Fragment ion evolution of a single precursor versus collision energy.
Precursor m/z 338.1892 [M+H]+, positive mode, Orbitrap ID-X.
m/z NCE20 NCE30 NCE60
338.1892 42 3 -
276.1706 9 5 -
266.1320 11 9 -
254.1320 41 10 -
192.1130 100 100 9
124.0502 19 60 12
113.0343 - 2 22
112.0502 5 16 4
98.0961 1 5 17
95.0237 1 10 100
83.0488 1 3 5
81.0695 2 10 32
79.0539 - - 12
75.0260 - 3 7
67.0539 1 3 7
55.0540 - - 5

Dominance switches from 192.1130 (C10H14N3O+) to 95.0237 (C4H3N2O+) across the collision energy range.
fragments: 266.1320 C13H20N3OS+, 254.1320 C12H20N3OS+, 192.1130 C10H14N3O+, 124.0502 C5H6N3O+, 98.0961 C6H12N+, 95.0237 C4H3N2O+, 81.0695 C6H9+, 79.0539 C6H7+
formula: C17H27N3O2S
smiles: CCSC1CCCCN(C(=O)c2ccn(C3CCOCC3)n2)C1
